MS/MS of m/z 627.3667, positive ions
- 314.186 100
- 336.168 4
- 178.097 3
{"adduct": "[2M+H]+", "neutral_mass": "313.1790", "formula": "C18H23N3O2", "fragments": "314.186 C18H24N3O2+", "smiles": "Cn1c(=O)n(C)c2cc(NC(=O)CC3CC4CCC3C4)ccc21", "name": "2-{bicyclo[2.2.1]heptan-2-yl}-N-(1,3-dimethyl-2-oxo-2,3-dihydro-1H-1,3-benzodiazol-5-yl)acetamide", "instrument": "Bruker timsTOF Pro 2", "collision_energy": "40 eV", "ccs": "260.1"}
